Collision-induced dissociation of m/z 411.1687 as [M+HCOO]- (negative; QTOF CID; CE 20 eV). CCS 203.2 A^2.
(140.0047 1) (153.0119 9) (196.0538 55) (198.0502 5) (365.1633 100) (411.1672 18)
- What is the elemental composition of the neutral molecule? C19H27ClN2O3
- Structure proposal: O=C(NCC1CCOC(C)(C)C1)N1CCOC(c2cccc(Cl)c2)C1
